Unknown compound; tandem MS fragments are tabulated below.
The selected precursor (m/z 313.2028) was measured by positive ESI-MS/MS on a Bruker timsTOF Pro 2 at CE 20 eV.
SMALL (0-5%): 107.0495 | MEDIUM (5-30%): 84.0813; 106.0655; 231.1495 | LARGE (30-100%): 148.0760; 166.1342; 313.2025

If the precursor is [M+H]+, then M = 313.2028 - 1.0073 = 312.1955 Da.
Even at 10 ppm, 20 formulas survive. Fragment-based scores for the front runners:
C18H24N4O +1.6 ppm, 100%
C15H25FN4O2 -2.0 ppm, 90%
C11H21FN10 +6.6 ppm, 100%
NOTE: C18H24N4O and C11H21FN10 tie on coverage -> reporting C18H24N4O (+1.6 ppm, RDBE 9)
Subformula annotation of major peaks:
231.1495 C14H19N2O+, loss of C4H6N2
166.1342 C9H16N3+, loss of C9H9NO
148.0760 C9H10NO+, loss of C9H15N3
106.0655 C7H8N+, loss of C11H17N3O
84.0813 C5H10N+, loss of C13H15N3O; tetrahydropyridinium (piperidine type)
Cleaved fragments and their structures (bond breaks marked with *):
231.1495 *C1CCCN(Cc2ccc(NC(C)=O)cc2)C1
166.1342 *N1CCCC(n2cc(C)cn2)C1
148.0760 *Cc1ccc(NC(C)=O)cc1
106.0655 *Cc1ccc(N*)cc1
The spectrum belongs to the C18H24N4O compound CC(=O)Nc1ccc(CN2CCCC(n3cc(C)cn3)C2)cc1.
